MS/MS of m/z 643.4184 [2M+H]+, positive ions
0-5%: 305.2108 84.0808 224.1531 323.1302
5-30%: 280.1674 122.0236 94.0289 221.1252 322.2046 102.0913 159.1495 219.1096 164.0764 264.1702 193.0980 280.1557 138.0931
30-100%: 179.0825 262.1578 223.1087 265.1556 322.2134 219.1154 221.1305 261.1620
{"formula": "C17H27N3O3", "fragments": "322.2134 C17H28N3O3+; 280.1674 C14H22N3O3+; 265.1556 C14H21N2O3+; 221.1305 C12H17N2O2+; 179.0825 C9H11N2O2+", "groups": "amide; alcohol; tertiary amine; pyridine; piperazine", "name": "2-[(2R,6S)-2,6-dimethyl-4-[3-(propan-2-yloxy)pyridine-2-carbonyl]piperazin-1-yl]ethan-1-ol", "smiles": "c1(C(=O)N2CC(C)N(CCO)C(C)C2)ncccc1OC(C)C", "instrument": "Bruker timsTOF Pro 2", "collision_energy": "60 eV", "ccs": "255.5"}
